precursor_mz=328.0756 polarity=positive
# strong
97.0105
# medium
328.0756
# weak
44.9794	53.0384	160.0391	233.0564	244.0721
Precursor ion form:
[M+H]+
Molecular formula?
C16H13N3O3S
Output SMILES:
O=C(NCc1ccsc1)c1cc(-c2ccc3c(c2)OCO3)n[nH]1
Which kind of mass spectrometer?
Orbitrap ID-X
Which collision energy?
NCE 15/20/60 merged
